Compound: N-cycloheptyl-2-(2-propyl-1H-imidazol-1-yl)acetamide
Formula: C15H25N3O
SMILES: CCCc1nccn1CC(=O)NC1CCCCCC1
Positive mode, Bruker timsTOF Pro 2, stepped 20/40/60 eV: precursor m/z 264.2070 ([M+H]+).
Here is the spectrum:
**intense** 111.0921 [C6H11N2+]	264.2078 [C15H26N3O+]
**moderate** 82.0526 [C4H6N2+]	96.0684 [C5H8N2+]	151.0870 [C8H11N2O+]	168.1137 [C8H14N3O+]
**faint** 81.0449 [C4H5N2+]	95.0607 [C5H7N2+]
